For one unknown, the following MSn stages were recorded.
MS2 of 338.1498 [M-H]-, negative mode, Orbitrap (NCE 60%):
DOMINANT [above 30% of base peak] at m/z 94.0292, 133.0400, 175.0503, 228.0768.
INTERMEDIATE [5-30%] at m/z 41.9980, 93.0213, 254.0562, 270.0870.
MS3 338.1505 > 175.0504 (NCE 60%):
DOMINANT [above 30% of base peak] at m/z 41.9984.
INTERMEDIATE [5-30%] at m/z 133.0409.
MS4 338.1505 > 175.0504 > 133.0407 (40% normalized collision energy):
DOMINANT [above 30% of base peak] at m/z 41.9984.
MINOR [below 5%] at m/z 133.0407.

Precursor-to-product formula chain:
C19H20N3O3- -(C10H13NO)-> C9H7N2O2- -(C2H2O)-> C7H5N2O-
State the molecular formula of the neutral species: C19H21N3O3
Identify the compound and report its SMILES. c1(C(=O)Nc2cccc(NC(C)=O)c2)ccnc(OC2CCCC2)c1
